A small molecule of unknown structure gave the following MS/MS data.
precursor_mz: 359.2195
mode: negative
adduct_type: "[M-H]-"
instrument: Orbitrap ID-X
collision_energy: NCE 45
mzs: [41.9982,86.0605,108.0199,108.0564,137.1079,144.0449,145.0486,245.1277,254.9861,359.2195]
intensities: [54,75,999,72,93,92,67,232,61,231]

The [M-H]- assignment implies a neutral mass of 359.2195 + 1.0073 = 360.2268 Da.
Q: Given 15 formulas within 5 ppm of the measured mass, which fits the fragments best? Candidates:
C18H28N6O2 -1.7 ppm, 93%
C17H32N2O6 +2.1 ppm, 26%
C15H29FN6O3 -4.8 ppm, 78%
Preferred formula C18H28N6O2 -- -1.7 ppm, RDBE 8, strongest fragment support.
Top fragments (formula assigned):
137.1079 C8H13N2-, loss of C10H14N4O2
108.0564 C5H6N3-, loss of C13H21N3O2
108.0199 C4H2N3O-, loss of C14H25N3O
86.0605 C4H8NO-, loss of C14H19N5O
41.9982 CNO-, loss of C17H27N5O; cyanate
These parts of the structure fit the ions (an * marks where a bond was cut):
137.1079 *c1cn(C)nc1C(C)(C)C
108.0564 *CCn1cc(N*)cn1
108.0199 *C(=O)Nc1cnn(*)c1
86.0605 *N1CCOCC1
The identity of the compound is Cn1cc(C(=O)Nc2cnn(CCN3CCOCC3)c2)c(C(C)(C)C)n1, formula C18H28N6O2.
